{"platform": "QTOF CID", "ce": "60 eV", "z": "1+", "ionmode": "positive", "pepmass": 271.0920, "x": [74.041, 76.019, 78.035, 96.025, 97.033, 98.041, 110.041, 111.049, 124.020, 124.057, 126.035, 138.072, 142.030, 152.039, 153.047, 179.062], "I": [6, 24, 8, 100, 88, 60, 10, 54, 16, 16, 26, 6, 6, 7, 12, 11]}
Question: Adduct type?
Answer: [M+H]+
Question: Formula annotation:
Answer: C12H15FN2O2S
Question: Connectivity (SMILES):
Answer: CC1(C)CN(C(=O)c2cncc(F)c2)CCS1=O
